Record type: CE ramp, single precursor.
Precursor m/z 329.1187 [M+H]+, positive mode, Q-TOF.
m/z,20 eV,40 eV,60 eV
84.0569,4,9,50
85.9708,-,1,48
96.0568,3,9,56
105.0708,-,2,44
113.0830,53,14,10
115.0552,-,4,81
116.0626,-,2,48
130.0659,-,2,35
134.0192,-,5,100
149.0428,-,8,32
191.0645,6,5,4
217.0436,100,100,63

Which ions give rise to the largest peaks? 217.0436 C11H9N2OS+; 113.0830 C4H9N4+; 96.0568 C4H6N3+; 84.0569 C3H6N3+. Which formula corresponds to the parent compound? C15H16N6OS. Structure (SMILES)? Cc1ccccc1-c1cnc(NC(=O)NCc2ncnn2C)s1.
